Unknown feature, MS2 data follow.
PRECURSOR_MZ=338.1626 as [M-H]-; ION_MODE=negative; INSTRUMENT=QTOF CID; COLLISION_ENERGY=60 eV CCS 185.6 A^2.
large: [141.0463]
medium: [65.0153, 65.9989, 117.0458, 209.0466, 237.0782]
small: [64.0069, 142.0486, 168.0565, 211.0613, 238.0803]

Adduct [M-H]- -> M = 338.1626 + 1.0073 = 339.1699 Da
Candidates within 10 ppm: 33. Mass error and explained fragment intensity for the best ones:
C9H23FN9O2P +0.7 ppm, 92%
C18H21N5O2 +1.0 ppm, 99%
C13H22ClN9 +3.6 ppm, 93%
C16H26N3O3P -3.8 ppm, 93%
C16H20F3N5 +8.2 ppm, 95%
C18H21N5O2 explains the most fragment signal, so it is taken as the formula (+1.0 ppm, 11 rings plus double bonds).
Proposed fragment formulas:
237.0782 C13H9N4O-, loss of C5H11NO
209.0466 C11H5N4O-, loss of C7H15NO
Fragment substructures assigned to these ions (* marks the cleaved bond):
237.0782 *CCc1nc2c(cnn2-c2ccccc2)c(=O)[nH]1
209.0466 *c1nc2c(cnn2-c2ccccc2)c(=O)[nH]1
Formula C18H21N5O2 - structure CC(C)CNC(=O)CCc1nc2c(cnn2-c2ccccc2)c(=O)[nH]1.
